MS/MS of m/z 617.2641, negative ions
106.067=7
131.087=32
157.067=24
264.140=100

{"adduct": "[2M-H]-", "neutral_mass": "309.1365", "formula": "C19H19NO3", "fragments": "264.140 C18H18NO-; 157.067 C11H9O-; 131.087 C10H11-", "groups": "carboxylic acid, amide, benzene ring", "name": "2-{3-[2-(3-cyclopropylphenyl)acetamido]phenyl}acetic acid", "smiles": "O=C(O)Cc1cccc(NC(=O)Cc2cccc(C3CC3)c2)c1", "instrument": "Bruker timsTOF Pro 2", "collision_energy": "40 eV", "ccs": "238.8"}
